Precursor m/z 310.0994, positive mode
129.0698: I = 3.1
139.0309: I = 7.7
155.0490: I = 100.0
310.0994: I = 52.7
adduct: [M+H]+
neutral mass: 309.0920
formula: C19H16ClNO
fragments: 155.0490 C11H7O+; 139.0309 C8H8Cl+; 129.0698 C10H9+
groups: amide; benzene ring; aryl chloride
smiles: O=C(NCCc1cccc(Cl)c1)c1cccc2ccccc12
name: N-[2-(3-chlorophenyl)ethyl]-1-naphthamide
instrument: Orbitrap ID-X
collision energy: 20% (normalized)
